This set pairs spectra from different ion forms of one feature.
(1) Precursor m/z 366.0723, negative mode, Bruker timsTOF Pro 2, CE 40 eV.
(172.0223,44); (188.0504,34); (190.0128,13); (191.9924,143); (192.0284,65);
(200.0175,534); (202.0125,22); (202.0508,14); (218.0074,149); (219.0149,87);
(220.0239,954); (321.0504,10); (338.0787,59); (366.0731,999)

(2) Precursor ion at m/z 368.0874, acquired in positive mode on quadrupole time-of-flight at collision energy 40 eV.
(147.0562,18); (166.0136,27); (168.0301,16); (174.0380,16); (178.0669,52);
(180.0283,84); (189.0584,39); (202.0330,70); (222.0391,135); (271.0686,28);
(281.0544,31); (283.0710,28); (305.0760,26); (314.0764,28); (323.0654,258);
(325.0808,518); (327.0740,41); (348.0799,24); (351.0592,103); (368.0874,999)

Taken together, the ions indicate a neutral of 367.0796 from 366.0723 as [M-H]-, 367.0801 from 368.0874 as [M+H]+.
Question: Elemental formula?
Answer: C19H14FN3O2S
Question: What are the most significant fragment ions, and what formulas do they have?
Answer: from the [M-H]- precursor, 338.0787 C18H13FN3OS-, 192.0284 C10H7FNS-, 172.0223 C10H6NS-
Question: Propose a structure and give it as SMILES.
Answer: NC(=O)c1cccc(-c2nc(-c3cc4c(cc3F)NC(=O)CC4)cs2)c1
